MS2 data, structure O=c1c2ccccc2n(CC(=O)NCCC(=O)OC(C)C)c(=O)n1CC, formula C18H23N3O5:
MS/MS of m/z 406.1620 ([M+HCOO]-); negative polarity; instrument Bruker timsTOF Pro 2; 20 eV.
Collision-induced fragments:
m/z:
189.066, 203.084, 203.087, 246.089, 300.104, 301.107, 318.107, 360.157
INTENSITY:
2, 14, 3, 86, 4, 2, 2, 100
Ion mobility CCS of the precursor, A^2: 198.1
